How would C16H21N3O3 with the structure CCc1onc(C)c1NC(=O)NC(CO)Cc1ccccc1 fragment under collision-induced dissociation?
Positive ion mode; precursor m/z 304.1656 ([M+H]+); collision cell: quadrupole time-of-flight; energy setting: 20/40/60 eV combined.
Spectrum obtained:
Strong | 91.055 [C7H7+] 117.070 [C9H9+] 152.108 [C9H14NO+]
Medium | 86.061 [C4H8NO+] 105.071 [C8H9+] 115.055 [C9H7+] 134.097 [C9H12N+] 286.155 [C16H20N3O2+] 304.166 [C16H22N3O3+]
Weak | 178.087 [C10H12NO2+]
CCS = 166.4
